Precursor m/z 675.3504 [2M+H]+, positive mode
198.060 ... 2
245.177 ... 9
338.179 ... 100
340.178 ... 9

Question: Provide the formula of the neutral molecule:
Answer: C18H27NO3S
Question: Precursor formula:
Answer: C36H55N2O6S2+
Question: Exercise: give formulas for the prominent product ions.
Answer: 338.179 C18H28NO3S+
Question: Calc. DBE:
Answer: 6
Question: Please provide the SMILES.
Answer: C1(C2CCN(c3ccc(S(=O)(=O)CC)cc3)CC2)CCOCC1
Question: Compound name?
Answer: 1-[4-(ethanesulfonyl)phenyl]-4-(oxan-4-yl)piperidine
Question: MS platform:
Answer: Bruker timsTOF Pro 2
Question: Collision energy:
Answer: 20/40/60 eV combined
Question: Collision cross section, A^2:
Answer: 272.4
